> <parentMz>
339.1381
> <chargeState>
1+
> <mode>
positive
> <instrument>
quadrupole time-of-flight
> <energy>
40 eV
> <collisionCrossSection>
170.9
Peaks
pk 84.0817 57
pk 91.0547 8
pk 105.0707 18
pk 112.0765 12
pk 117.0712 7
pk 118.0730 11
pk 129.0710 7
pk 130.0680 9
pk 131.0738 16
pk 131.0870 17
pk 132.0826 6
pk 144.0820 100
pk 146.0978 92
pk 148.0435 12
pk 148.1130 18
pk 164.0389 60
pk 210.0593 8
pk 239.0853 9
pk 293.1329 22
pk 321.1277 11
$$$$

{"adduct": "[M+H]+", "formula": "C16H22N2O4S", "groups": "carboxylic acid; sulfonamide; benzene ring; piperidine", "smiles": "CC1CN(S(=O)(=O)N2CCCC(C(=O)O)C2)Cc2ccccc21"}
